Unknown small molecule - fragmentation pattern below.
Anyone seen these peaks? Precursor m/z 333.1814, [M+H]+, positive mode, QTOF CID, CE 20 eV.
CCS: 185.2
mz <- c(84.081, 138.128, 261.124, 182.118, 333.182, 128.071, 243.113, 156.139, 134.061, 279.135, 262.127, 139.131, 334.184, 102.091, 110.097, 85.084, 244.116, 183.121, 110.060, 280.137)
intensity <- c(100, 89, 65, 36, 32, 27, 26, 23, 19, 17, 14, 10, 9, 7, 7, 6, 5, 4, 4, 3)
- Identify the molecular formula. C18H24N2O4
- Report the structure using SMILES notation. O=C(O)c1cccc(CNC(=O)N2CCC(OC3CCC3)CC2)c1
